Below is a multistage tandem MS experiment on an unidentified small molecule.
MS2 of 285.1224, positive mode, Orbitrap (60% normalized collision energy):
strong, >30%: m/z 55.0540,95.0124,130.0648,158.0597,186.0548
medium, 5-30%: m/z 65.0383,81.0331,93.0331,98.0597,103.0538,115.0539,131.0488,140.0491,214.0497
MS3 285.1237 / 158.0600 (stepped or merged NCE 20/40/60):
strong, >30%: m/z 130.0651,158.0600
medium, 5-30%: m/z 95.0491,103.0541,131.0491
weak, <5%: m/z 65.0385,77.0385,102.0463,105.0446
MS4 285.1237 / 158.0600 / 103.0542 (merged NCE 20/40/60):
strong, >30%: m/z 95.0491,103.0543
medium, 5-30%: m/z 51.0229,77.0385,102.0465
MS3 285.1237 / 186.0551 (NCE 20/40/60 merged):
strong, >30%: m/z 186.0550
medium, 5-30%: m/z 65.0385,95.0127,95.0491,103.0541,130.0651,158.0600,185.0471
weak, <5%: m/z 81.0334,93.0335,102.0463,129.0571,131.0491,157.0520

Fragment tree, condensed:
C16H17N2O3+, minus C6H9NO2 gives C10H8NO+, minus C2HNO gives C8H7+
C16H17N2O3+, minus C5H9NO gives C11H8NO2+
ADDUCT: [M+H]+
FORMULA: C16H16N2O3
SMILES: O=C(Nc1cccc(C(=O)N2CCCC2)c1)c1ccco1
